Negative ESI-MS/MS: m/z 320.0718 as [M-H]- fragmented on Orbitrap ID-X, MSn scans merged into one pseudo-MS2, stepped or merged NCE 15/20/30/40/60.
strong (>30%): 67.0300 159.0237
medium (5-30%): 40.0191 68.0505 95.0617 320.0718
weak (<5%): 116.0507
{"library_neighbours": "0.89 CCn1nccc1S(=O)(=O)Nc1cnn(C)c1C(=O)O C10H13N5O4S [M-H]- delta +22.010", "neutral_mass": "321.0783", "candidate_formulas": "C9H18F3N3O2S2 (-0.6 ppm), C14H15N3O4S (+2.3 ppm), C16H17Cl2N3 (-2.7 ppm), C13H20ClNO4S (-3.4 ppm); 39 CHNOPSFCl formulas within 5 ppm", "formula": "C14H15N3O4S", "fragments": "159.0237 C5H7N2O2S-, 95.0617 C5H7N2-, 67.0300 C3H3N2-", "smiles": "CCn1nccc1S(=O)(=O)N1c2ccccc2CC1C(=O)O"}
